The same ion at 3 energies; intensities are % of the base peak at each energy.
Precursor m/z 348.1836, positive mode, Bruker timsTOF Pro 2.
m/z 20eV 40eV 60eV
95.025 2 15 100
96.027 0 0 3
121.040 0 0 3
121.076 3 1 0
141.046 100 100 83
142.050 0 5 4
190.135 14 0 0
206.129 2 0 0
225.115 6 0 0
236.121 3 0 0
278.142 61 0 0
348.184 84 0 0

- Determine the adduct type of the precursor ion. [M+H]+
- Assign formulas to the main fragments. 278.142 C13H17FN5O+; 141.046 C6H6FN2O+
- Predicted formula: C17H22FN5O2
- Structural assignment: CC(C)c1nnc(C23CCC2CCN3C(=O)c2cnn(CCF)c2)o1
